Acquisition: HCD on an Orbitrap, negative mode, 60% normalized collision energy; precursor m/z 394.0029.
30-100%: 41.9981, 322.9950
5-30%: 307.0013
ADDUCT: [M+Cl]-
NEUTRAL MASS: 359.0336
FORMULA: C16H10ClF4NO2
FRAGMENTS: 307.0013 C15H5ClF3NO-; 41.9981 CNO-
NAME: Flindokalner
SMILES: c1(Cl)ccc(OC)c(C2(F)C(=O)Nc3cc(C(F)(F)F)ccc32)c1
